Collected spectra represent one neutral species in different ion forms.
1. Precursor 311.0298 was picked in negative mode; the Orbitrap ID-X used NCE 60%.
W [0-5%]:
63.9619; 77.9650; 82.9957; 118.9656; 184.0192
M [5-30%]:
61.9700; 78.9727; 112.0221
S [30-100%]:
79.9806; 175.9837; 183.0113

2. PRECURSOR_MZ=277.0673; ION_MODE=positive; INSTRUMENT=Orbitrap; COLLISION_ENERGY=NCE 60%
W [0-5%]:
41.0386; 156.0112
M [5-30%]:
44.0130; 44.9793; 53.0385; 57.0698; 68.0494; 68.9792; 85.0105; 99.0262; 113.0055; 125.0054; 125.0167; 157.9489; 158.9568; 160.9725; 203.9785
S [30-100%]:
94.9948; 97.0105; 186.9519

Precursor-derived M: 276.0604 from 311.0298 as [M+Cl]-, 276.0600 from 277.0673 as [M+H]+.
What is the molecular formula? C10H16N2O3S2. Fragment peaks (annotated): from the [M+H]+ precursor, 203.9785 C6H6NO3S2+, 186.9519 C6H3O3S2+, 97.0105 C5H5S+, 94.9948 C5H3S+, 53.0385 C4H5+. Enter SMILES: CCC(C)NC(=O)c1cc(S(N)(=O)=O)c(C)s1.
